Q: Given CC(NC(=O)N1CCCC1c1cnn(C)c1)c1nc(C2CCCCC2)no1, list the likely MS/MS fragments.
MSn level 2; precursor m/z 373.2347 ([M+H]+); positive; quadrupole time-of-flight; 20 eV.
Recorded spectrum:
mz,intensity,formula
70.0657,46,C4H8N+
125.1078,4,C7H13N2+
135.0922,14,C8H11N2+
151.0871,18,C8H11N2O+
152.1189,8,C8H14N3+
178.0979,100,C9H12N3O+
196.1447,11,C10H18N3O+
222.1241,65,C11H16N3O2+
291.1821,10,C15H23N4O2+
373.2350,10,C19H29N6O2+
CCS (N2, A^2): 195.6
